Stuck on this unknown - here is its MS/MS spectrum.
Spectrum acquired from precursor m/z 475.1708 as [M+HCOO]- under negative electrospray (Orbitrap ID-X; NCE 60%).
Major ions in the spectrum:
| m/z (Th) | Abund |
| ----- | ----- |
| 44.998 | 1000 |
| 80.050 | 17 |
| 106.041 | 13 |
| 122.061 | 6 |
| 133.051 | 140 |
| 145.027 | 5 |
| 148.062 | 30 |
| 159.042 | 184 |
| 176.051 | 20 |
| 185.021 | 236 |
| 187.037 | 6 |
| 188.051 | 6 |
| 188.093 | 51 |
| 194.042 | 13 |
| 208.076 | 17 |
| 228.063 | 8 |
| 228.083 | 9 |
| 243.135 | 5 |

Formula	C21H21F3N6O
Smiles	Cc1nnc2ccc(N3CC4CN(C(=O)Cc5cccc(C(F)(F)F)c5)CC4C3)nn12
